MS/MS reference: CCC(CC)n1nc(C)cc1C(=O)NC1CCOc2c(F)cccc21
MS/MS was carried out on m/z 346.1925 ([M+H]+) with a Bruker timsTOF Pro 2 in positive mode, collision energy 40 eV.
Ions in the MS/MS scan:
strong (>30%): 109.0403 151.0560 [C9H8FO+]
medium (5-30%): 103.0550 123.0613 [C8H8F+] 126.0670
Collision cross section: 188.9
